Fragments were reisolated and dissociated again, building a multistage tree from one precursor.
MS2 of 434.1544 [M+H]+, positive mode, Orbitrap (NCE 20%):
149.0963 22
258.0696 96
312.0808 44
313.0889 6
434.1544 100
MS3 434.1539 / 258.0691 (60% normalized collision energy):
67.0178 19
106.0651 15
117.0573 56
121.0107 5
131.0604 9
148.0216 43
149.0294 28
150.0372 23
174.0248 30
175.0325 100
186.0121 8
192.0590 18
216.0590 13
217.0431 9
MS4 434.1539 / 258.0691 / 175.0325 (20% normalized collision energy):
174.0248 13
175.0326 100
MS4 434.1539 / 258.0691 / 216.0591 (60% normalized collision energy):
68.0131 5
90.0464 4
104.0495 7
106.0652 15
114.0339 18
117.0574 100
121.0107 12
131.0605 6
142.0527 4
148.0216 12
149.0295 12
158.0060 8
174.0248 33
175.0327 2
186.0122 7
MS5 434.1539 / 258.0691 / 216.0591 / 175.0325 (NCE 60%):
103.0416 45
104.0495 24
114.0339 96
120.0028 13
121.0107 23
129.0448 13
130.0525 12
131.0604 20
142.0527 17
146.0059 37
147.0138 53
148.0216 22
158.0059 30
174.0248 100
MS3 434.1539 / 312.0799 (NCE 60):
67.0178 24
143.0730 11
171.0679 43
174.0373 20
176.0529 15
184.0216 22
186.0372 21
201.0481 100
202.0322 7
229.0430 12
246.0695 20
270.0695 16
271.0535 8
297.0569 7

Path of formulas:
C24H24N3O3S+, minus C11H12O2 gives C13H12N3OS+, minus C2H2O gives C11H10N3S+, minus C2H3N gives C9H7N2S+
C24H24N3O3S+, minus C8H10O gives C16H14N3O2S+
Anyone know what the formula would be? C24H23N3O3S
Elucidated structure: Cc1ccc(C)c(OC(C)C(=O)Nc2ccc(-c3csc4nc(C)cc(=O)n34)cc2)c1
